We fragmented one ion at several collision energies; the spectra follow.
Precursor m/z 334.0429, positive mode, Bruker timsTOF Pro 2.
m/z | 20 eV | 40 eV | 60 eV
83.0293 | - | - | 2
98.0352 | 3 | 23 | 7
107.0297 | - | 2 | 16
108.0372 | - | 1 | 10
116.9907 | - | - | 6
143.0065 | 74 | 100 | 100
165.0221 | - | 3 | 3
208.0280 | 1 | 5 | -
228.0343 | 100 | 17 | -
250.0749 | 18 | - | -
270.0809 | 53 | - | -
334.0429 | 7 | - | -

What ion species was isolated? [M+H]+
Key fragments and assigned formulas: 143.0065 C7H5ClF+, 108.0372 C7H5F+, 107.0297 C7H4F+, 98.0352 C3H4N3O+
From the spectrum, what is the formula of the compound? C12H13ClFN3O3S
Suggested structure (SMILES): c1cc(F)cc(Cl)c1CS(=O)(=O)c1nnc(O)n1CCC
What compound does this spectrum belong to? 5-[(2-chloro-4-fluorophenyl)methanesulfonyl]-4-propyl-4H-1,2,4-triazol-3-ol
